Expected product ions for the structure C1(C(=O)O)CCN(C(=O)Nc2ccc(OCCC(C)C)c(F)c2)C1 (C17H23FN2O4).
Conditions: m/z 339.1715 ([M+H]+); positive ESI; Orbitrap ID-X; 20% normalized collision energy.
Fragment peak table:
116.070;100 [C5H10NO2+], 339.171;37 [C17H24FN2O4+], 98.060;31 [C5H8NO+], 160.060;11, 278.155;6 [C16H21FNO2+], 142.050;5 [C6H8NO3+], 70.065;3 [C4H8N+]
